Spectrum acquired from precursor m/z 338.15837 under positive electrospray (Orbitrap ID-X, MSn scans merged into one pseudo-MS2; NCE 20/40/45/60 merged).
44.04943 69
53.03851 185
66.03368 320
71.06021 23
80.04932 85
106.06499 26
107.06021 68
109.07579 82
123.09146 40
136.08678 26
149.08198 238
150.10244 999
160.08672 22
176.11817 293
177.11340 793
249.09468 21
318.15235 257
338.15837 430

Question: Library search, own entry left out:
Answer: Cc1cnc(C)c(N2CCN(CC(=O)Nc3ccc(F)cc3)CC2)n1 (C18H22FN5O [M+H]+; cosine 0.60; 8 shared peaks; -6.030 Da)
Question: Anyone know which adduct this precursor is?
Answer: [M+H]+
Question: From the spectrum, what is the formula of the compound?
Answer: C16H18F3N5
Question: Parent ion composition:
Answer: C16H19F3N5+
Question: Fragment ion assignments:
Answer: 318.15235 C16H18F2N5+, 177.11340 C9H13N4+, 176.11817 C10H14N3+, 150.10244 C8H12N3+, 66.03368 C4H4N+
Question: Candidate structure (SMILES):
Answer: Cc1ncnc(N2CCN(c3ccc(C(F)(F)F)nc3)CC2)c1C
